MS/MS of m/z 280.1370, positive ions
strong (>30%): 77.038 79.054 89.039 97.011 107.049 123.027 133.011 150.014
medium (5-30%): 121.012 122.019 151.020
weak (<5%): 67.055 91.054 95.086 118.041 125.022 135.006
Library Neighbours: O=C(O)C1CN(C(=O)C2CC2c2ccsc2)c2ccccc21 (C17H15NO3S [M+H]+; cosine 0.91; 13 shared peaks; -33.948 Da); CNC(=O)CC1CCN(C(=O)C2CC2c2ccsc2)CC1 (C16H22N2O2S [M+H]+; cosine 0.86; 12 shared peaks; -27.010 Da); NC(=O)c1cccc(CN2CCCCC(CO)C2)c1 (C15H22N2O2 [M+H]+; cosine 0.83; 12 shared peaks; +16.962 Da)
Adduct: [M+H]+
Candidate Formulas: C13H15F2N5 (+0.6 ppm), C15H21NO2S (+1.5 ppm), C7H17F4N5O2 (-7.6 ppm); 13 CHNOPSFCl formulas within 10 ppm
Formula: C15H21NO2S
Name: rac-(1R,2R)-N-[1-(oxan-4-yl)ethyl]-2-(thiophen-3-yl)cyclopropane-1-carboxamide
Smiles: CC(NC(=O)C1CC1c1ccsc1)C1CCOCC1
Instrument: Bruker timsTOF Pro 2
Collision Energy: 60 eV
Ccs: 167.7
